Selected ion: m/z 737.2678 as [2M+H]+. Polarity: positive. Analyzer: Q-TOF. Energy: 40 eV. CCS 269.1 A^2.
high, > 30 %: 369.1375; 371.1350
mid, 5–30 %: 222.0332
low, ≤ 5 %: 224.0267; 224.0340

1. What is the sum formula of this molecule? C21H21ClN2O2
2. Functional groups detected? amide, lactam, benzene ring, pyrrolidine, aryl chloride
3. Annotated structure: O=C(c1cc(N2CCCC2=O)ccc1Cl)N1CCC(c2ccccc2)C1
